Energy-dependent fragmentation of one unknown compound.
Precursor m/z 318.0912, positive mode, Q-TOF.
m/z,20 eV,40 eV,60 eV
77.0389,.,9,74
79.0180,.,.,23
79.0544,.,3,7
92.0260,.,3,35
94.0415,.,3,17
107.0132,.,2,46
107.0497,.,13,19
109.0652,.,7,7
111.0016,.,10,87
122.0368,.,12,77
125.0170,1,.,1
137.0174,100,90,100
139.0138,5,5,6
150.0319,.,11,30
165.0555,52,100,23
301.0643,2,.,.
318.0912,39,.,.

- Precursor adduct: [M+H]+
- Anyone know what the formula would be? C15H15N3O3S
- SMILES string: c1cc(OC)cc(C(=O)NCc2cn3ccsc3n2)c1OC
- Known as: N-({imidazo[2,1-b][1,3]thiazol-6-yl}methyl)-2,5-dimethoxybenzamide
